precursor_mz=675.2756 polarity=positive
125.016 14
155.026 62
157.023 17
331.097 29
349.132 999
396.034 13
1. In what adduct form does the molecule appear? [2M+Na]+
2. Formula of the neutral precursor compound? C19H19FN2O2
3. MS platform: Bruker timsTOF Pro 2
4. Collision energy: stepped 20/40/60 eV
5. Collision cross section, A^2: 243.4
